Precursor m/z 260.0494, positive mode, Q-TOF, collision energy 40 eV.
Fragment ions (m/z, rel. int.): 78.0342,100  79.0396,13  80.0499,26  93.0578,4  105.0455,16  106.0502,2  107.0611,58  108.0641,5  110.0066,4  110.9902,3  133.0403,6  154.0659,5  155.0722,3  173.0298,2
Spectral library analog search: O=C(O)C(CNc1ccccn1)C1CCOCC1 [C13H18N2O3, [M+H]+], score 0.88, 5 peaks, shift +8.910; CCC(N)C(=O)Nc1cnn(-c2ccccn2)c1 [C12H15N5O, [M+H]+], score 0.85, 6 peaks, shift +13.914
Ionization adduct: [M+H]+
Monoisotopic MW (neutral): 259.0415
Possible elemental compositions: C6H15Cl2N5S (-1.5 ppm), C6H8F3N3O5 (+2.0 ppm), C12H9N3O2S (+2.2 ppm); 31 CHNOPSFCl formulas within 10 ppm
Molecular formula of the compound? C12H9N3O2S
Note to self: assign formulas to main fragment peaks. 93.0578 C6H7N+; 80.0499 C5H6N+; 78.0342 C5H4N+
Tentative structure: O=c1oc(-c2cccs2)nn1Cc1ccccn1
